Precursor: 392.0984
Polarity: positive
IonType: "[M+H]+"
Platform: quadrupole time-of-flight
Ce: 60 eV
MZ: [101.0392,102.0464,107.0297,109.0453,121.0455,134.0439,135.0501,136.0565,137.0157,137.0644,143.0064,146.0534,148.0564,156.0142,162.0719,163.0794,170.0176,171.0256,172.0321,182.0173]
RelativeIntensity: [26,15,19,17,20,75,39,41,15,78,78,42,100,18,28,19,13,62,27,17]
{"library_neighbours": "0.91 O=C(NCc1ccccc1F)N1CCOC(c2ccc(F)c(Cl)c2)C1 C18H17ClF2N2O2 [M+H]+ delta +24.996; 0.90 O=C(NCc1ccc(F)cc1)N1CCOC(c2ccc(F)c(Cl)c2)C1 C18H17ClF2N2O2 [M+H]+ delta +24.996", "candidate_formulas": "C19H21NO4S2 (-0.2 ppm), C18H21Cl2F2NO2 (-1.6 ppm), C19H16ClF2N3O2 (+3.1 ppm), C20H9N9O (-4.8 ppm), C22H15ClFN3O (+6.0 ppm); 157 CHNOPSFCl formulas within 10 ppm", "formula": "C19H16ClF2N3O2", "precursor_ion": "C19H17ClF2N3O2+", "diagnostic_ions": "109.0453 = fluorobenzyl", "smiles": "N#Cc1ccc(F)c(CNC(=O)N2CCOC(c3ccc(F)c(Cl)c3)C2)c1", "name": "2-(3-chloro-4-fluorophenyl)-N-[(5-cyano-2-fluorophenyl)methyl]morpholine-4-carboxamide"}
